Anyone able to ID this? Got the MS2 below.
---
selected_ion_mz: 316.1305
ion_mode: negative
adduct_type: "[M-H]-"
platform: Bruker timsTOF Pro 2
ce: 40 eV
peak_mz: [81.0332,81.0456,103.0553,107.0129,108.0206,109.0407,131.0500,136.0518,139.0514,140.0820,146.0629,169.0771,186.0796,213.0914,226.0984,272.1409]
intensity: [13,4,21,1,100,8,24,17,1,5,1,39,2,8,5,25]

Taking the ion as [M-H]-, the neutral mass is 316.1305 + 1.0073 = 317.1378 Da.
formula_candidates=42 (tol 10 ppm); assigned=C16H19N3O4; error=+0.7 ppm; rdbe=9
Explaining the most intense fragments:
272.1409 C15H18N3O2-, loss of carbon dioxide (CO2)
226.0984 C13H12N3O-, loss of C3H6O3
140.0820 C6H10N3O-, loss of C10H8O3
136.0518 C6H6N3O-, loss of C10H12O3
131.0500 C9H7O-, loss of C7H11N3O3
109.0407 C5H5N2O-, loss of C11H13NO3
108.0206 C4H2N3O-, loss of C12H16O3
103.0553 C8H7-, loss of C8H11N3O4
81.0456 C4H5N2-, loss of C12H13NO4
Bond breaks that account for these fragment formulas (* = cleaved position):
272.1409 *c1ccccc1CCC(=O)Nc1cnn(CCOC)c1
226.0984 *Cn1cc(NC(=O)CCc2ccccc2*)cn1
140.0820 *Nc1cnn(CCOC)c1
109.0407 *OCCn1cc(*)cn1
ID: COCCn1cc(NC(=O)CCc2ccccc2C(=O)O)cn1  FORMULA: C16H19N3O4
